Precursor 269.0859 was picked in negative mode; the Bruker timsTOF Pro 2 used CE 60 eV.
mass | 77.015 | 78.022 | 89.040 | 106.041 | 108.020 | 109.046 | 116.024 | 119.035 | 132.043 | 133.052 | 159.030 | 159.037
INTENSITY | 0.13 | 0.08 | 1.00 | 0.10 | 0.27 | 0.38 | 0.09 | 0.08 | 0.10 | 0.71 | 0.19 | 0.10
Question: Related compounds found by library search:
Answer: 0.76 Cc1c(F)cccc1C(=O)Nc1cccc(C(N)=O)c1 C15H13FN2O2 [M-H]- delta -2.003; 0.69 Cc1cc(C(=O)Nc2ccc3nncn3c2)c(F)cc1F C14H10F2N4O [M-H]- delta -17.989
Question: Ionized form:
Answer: [M-H]-
Question: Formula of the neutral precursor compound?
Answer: C14H11FN4O
Question: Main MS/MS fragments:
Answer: 133.052 C6H5N4-, 116.024 C6H2N3-, 109.046 C7H6F-
Question: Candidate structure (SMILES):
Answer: Cc1cc(F)ccc1C(=O)Nc1ccc2nncn2c1
